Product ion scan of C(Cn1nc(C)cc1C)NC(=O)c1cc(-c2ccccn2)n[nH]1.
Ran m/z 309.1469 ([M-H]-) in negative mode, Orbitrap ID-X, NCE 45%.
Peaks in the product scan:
40.019 12 C2H2N-
41.998 6 CNO-
95.061 100 C5H7N2-
103.029 8 C6H3N2-
144.056 52 C8H6N3-
183.067 6 C10H7N4-
213.077 29 C11H9N4O-
309.146 3 C16H17N6O-
